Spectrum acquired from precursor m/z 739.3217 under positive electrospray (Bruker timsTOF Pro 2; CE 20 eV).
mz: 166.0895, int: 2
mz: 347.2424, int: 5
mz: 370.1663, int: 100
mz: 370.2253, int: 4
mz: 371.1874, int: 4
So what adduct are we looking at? [2M+H]+
Give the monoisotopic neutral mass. 369.1576
Candidate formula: C21H23NO5
Formula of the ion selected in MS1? C42H47N2O10+
Q: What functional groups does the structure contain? carboxylic acid; amide; benzene ring
What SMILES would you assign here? CN(Cc1ccc(C(=O)O)cc1)C(=O)CCc1ccc2c(c1)OCCCO2
